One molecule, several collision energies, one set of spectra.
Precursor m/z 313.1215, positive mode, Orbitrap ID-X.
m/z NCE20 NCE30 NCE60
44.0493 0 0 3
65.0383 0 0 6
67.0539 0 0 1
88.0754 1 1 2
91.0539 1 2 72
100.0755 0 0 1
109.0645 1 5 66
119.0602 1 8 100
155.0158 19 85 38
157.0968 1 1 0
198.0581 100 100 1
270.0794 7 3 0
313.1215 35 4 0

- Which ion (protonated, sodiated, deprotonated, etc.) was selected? [M+H]+
- Determine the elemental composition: C14H20N2O4S
- Structure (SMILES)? Cc1ccc(S(=O)(=O)N(C)CC(=O)N2CCOCC2)cc1
